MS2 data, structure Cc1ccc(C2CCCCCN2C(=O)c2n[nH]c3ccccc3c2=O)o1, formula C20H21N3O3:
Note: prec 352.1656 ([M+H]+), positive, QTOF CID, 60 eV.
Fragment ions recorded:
77.039	131	C6H5+
89.039	210	C7H5+
90.034	680	C6H4N+
91.055	127	C7H7+
95.050	265	C6H7O+
117.045	455	C7H5N2+
145.040	999	C8H5N2O+
Collision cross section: 177.8
